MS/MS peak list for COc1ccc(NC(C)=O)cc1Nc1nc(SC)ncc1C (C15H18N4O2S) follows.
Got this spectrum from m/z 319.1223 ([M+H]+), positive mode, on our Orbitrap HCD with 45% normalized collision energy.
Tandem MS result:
189.0895 = 2; 245.0861 = 2 [C12H13N4S+];
257.1032 = 17 [C13H13N4O2+]; 261.0805 = 7 [C12H13N4OS+];
287.0962 = 100 [C14H15N4OS+]; 289.0754 = 2 [C13H13N4O2S+];
303.0911 = 4 [C14H15N4O2S+]; 304.0990 = 9 [C14H16N4O2S+];
319.1223 = 15 [C15H19N4O2S+]
